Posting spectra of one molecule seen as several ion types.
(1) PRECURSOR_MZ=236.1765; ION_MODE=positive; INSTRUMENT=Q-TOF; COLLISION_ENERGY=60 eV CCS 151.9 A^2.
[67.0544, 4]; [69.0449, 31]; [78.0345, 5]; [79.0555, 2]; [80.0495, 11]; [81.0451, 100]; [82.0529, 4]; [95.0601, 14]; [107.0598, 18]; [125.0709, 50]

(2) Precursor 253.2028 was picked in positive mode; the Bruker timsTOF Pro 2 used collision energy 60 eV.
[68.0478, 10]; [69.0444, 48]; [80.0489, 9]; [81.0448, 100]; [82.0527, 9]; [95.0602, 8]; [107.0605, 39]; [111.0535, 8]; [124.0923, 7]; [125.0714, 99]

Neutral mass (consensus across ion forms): 252.1958 from 236.1765 as [M+H-NH3]+, 252.1955 from 253.2028 as [M+H]+
{"formula": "C13H24N4O", "fragments": "from the [M+H]+ precursor, 125.0714 C6H9N2O+, 107.0605 C6H7N2+, 81.0448 C4H5N2+, 69.0444 C3H5N2+, 68.0478 C4H6N+", "smiles": "NC1CCCCCN(CC(O)Cn2cccn2)C1"}
